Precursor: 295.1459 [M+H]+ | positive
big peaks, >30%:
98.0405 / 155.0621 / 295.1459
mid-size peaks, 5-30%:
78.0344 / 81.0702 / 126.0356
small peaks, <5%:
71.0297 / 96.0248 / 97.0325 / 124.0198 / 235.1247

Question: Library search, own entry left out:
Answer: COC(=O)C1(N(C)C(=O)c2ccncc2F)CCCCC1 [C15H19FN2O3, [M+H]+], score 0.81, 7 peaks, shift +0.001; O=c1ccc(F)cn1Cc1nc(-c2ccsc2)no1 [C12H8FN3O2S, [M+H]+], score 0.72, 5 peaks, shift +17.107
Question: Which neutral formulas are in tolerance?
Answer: C8H19FN8OS (-0.1 ppm), C15H19FN2O3 (+2.2 ppm), C13H16F2N6 (-6.2 ppm), C10H22N4O4S (+8.3 ppm), C12H23FN2O3S (-9.2 ppm); 25 CHNOPSFCl formulas within 10 ppm
Question: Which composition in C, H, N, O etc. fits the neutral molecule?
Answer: C15H19FN2O3
Question: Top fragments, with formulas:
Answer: 155.0621 C7H8FN2O+; 126.0356 C6H5FNO+; 98.0405 C5H5FN+
Question: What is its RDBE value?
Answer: 7
Question: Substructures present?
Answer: ester; amide; methoxy; pyridine; aryl fluoride
Question: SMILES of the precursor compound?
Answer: COC(=O)C1(N(C)C(=O)c2cncc(F)c2)CCCCC1
Question: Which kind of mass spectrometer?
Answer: Bruker timsTOF Pro 2
Question: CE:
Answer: stepped 20/40/60 eV
Question: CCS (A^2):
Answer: 171.0
